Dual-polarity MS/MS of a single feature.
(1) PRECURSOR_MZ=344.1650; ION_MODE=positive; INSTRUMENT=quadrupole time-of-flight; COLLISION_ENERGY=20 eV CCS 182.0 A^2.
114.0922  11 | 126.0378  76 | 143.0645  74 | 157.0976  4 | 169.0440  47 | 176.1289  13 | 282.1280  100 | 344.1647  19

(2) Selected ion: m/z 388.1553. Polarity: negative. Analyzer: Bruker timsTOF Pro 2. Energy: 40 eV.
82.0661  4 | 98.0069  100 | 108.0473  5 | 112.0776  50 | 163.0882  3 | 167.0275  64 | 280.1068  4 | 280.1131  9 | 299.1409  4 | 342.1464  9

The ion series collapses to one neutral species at 343.1577 from 344.1650 as [M+H]+, 343.1571 from 388.1553 as [M+HCOO]-.
{"formula": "C15H25N3O4S", "fragments": "from the [M+HCOO]- precursor, 342.1464 C15H24N3O4S-, 280.1131 C13H18N3O2S-, 167.0275 C7H7N2OS-, 112.0776 C6H10NO-, 98.0069 C4H4NS-", "smiles": "Cc1cnc(C(C)NC(=O)NCC2(OCCO)CCOCC2)s1"}
